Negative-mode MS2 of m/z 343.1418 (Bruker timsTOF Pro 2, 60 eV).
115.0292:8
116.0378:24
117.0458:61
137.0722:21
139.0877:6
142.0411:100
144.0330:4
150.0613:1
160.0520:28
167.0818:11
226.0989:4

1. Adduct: [M-H]-
2. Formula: C17H20N4O4
3. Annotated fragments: 160.0520 C8H6N3O-, 142.0411 C8H4N3-, 137.0722 C7H9N2O-, 117.0458 C7H5N2-, 116.0378 C7H4N2-
4. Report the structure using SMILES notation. COC(=O)CNC(=O)C1(NC(=O)c2ccc3[nH]ncc3c2)CCCC1
